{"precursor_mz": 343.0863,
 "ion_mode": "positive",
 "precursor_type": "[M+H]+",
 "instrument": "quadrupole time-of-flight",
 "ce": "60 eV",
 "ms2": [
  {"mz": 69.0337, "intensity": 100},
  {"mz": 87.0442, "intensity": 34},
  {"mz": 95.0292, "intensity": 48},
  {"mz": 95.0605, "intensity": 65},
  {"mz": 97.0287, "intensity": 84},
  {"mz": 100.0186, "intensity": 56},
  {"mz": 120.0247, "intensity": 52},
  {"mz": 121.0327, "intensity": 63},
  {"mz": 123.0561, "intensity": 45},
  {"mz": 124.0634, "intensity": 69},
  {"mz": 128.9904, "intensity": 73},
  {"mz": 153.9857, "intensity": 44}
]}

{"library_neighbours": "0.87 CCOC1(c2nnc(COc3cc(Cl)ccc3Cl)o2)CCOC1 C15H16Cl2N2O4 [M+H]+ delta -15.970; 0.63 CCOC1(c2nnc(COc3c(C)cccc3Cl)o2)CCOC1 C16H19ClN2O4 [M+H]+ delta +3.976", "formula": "C15H16ClFN2O4", "smiles": "CCOC1(c2nnc(COc3ccc(F)cc3Cl)o2)CCOC1"}
